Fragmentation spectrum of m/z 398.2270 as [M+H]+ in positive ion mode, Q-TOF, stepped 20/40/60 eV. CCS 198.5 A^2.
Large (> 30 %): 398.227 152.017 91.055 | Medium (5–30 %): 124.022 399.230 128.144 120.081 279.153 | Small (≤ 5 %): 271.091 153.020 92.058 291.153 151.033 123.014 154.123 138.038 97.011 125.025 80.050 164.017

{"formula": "C23H31N3OS", "rdbe": "10", "smiles": "CC(C)C1CCCN(C(=O)C2CN(Cc3ccccc3)CC2c2nccs2)C1"}
